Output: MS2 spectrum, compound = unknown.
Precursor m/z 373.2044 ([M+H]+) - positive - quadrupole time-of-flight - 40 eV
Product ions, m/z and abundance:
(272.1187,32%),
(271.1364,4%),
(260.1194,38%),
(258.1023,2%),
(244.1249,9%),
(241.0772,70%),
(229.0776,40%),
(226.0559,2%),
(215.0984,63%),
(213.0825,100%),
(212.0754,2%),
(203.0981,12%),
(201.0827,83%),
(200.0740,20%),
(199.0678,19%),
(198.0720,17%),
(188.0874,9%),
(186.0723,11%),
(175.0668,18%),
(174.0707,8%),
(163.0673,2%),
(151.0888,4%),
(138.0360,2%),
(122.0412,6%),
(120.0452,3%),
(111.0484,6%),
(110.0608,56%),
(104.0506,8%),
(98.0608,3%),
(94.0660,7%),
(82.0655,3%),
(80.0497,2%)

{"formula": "C20H25FN4O2", "smiles": "CN1C(=O)CC(CNC(=O)C(C)(C)C)C1c1cnn(-c2ccc(F)cc2)c1"}
